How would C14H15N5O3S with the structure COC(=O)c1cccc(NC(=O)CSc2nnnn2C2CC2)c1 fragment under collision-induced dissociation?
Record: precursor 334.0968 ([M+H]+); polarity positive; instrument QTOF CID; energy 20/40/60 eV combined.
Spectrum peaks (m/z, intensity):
**big peaks [> 30 %]** 150.0018,182.0279,192.0124,302.0706
**mid-size peaks [5–30 %]** 104.0503,120.0452,122.0069,132.0455,136.0229,146.0253,152.0174,164.0181,164.0717,165.0250,219.0231,334.0973
CCS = 179.2
